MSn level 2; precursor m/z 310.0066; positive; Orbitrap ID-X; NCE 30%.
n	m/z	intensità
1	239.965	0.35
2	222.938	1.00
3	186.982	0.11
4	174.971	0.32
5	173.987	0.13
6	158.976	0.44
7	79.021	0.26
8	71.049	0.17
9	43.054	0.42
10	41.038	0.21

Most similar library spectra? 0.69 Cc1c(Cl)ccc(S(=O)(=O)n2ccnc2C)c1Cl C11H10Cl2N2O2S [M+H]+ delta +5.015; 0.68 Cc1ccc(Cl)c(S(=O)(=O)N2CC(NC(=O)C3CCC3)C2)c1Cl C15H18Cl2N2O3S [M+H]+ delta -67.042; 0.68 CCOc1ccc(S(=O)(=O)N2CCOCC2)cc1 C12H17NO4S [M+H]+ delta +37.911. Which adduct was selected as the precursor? [M+H]+. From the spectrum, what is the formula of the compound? C11H13Cl2NO3S. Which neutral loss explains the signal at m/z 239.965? C4H6O. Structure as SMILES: Cc1ccc(Cl)c(S(=O)(=O)NC(=O)C(C)C)c1Cl.
